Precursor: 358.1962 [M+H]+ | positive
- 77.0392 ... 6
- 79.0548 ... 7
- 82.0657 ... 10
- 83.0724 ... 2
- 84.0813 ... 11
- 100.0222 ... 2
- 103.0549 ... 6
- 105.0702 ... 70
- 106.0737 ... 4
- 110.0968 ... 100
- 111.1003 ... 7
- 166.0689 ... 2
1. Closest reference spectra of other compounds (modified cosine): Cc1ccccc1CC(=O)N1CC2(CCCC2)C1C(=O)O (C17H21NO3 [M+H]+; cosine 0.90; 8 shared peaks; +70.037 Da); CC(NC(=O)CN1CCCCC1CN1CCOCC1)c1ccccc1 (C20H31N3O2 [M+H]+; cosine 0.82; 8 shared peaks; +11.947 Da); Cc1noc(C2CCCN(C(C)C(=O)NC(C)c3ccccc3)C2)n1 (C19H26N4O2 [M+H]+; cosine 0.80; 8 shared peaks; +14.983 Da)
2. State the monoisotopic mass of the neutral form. 357.1875
3. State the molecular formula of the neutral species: C20H27N3OS
4. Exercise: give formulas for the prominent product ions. 110.0968 C7H12N+; 105.0702 C8H9+; 84.0813 C5H10N+; 82.0657 C5H8N+; 79.0548 C6H7+
5. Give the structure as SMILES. Cc1csc(C2CCCCN2C(C)C(=O)NC(C)c2ccccc2)n1
6. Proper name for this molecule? 2-[2-(4-methyl-1,3-thiazol-2-yl)piperidin-1-yl]-N-(1-phenylethyl)propanamide
7. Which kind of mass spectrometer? Bruker timsTOF Pro 2
8. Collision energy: 60 eV
